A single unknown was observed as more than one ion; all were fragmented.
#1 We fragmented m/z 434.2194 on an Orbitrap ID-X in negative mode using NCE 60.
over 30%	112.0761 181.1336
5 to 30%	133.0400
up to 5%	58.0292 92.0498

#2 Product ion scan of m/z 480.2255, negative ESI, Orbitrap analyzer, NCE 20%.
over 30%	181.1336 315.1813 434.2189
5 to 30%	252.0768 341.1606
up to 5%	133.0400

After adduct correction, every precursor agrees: 435.2267 from 434.2194 as [M-H]-, 435.2273 from 480.2255 as [M+HCOO]-.
{"formula": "C24H29N5O3", "fragments": "from the [M+HCOO]- precursor, 434.2189 C24H28N5O3-; 341.1606 C18H21N4O3-; 315.1813 C17H23N4O2-; 252.0768 C14H10N3O2-", "name": "N3-(CYCLOPROPYLMETHYL)-N1-{4-[(PHENYLCARBAMOYL)AMINO]PHENYL}PIPERIDINE-1,3-DICARBOXAMIDE", "smiles": "O=C(Nc1ccccc1)Nc1ccc(NC(=O)N2CCCC(C(=O)NCC3CC3)C2)cc1"}
